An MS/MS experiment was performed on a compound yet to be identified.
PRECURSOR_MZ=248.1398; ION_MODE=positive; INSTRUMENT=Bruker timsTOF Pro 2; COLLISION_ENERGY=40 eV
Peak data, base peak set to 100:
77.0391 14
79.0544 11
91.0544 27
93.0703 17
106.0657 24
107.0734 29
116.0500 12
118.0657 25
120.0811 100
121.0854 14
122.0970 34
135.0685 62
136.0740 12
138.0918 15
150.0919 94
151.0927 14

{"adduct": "[M+H]+", "neutral_mass": "247.1321", "formula": "C13H17N3O2", "smiles": "C#CCNC(=O)NCc1c(C)cc(C)nc1OC"}
